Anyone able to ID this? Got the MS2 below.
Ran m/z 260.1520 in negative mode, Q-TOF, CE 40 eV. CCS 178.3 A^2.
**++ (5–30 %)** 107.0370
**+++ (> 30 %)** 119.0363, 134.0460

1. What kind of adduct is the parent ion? [M-H]-
2. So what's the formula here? C13H19N5O
3. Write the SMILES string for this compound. CC1(C)CC(CNc2ccc3nncn3n2)CCO1
